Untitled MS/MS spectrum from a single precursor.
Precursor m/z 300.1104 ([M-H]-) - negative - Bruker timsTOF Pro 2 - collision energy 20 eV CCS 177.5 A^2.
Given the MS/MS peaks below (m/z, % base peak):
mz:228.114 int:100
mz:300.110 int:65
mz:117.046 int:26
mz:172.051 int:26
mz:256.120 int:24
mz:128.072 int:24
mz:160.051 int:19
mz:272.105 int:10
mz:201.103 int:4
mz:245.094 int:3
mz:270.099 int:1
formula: C14H15N5O3
rdbe: 10
smiles: c1cc(-n2cnnn2)ccc1C(=O)N1CCC(C)(C(=O)O)C1
